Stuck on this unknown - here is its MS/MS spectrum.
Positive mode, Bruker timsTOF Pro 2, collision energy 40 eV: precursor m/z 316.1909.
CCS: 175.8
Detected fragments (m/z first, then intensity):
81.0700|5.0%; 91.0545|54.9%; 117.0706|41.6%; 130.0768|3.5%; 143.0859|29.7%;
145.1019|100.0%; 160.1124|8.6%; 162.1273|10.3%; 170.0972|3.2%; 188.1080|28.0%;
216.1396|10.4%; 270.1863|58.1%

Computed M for [M+H]+: 316.1909 - 1.0073 = 315.1836
How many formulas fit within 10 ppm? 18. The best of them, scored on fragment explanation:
C19H25NO3 +0.6 ppm, 96%
C12H22FN7O2 +5.5 ppm, 82%
C17H22FN5 -7.3 ppm, 88%
C15H21N7O +9.1 ppm, 80%
Peak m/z 188.1080 is consistent with C12H14NO+, a subformula of C19H25NO3 but not of C17H22FN5.
Fragment-based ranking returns C19H25NO3; error = +0.6 ppm, RDBE = 8.
Explaining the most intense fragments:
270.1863 C18H24NO+, loss of formic acid (or H2O + CO) (CH2O2)
145.1019 C11H13+, loss of C8H13NO3
143.0859 C11H11+, loss of C8H15NO3
117.0706 C9H9+, loss of C10H17NO3
91.0545 C7H7+, loss of C12H19NO3; benzyl/tropylium
These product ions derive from c1ccccc1CC1CCN(C(=O)C2CCC(C(=O)O)CC2)C1, molecular formula C19H25NO3.
